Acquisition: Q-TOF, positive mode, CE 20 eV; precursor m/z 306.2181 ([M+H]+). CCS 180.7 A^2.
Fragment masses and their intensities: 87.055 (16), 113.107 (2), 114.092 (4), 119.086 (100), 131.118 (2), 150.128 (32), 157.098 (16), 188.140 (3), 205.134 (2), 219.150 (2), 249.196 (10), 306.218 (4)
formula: C17H27N3O2
smiles: CCc1ccc(CN(C)C(=O)NCCNC(=O)C(C)C)cc1
